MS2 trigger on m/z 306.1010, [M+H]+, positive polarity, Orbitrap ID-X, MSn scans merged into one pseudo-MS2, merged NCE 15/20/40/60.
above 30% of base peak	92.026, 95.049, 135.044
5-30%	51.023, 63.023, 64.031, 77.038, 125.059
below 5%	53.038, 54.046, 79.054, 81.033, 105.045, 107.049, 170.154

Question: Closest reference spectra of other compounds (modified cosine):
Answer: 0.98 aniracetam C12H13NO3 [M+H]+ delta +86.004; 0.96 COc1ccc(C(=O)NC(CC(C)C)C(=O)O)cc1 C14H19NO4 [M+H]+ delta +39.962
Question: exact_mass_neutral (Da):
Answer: 305.0946
Question: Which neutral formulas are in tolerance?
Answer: C8H16ClN9S (-0.2 ppm), C9H20FNO7S (-2.4 ppm), C13H15N5O2S (-3.0 ppm), C14H21Cl2NO2 (-4.0 ppm); 25 CHNOPSFCl formulas within 5 ppm
Question: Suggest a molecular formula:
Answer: C13H15N5O2S
Question: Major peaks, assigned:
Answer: 135.044 C8H7O2+, 95.049 C6H7O+, 92.026 C6H4O+, 79.054 C6H7+, 77.038 C6H5+, 64.031 C5H4+, 63.023 C5H3+
Question: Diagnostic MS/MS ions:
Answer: 135.044 = methylenedioxybenzyl or methoxybenzoyl, 77.038 = phenyl
Question: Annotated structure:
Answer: COc1ccc(C(=O)N2CCSCC2c2nn[nH]n2)cc1
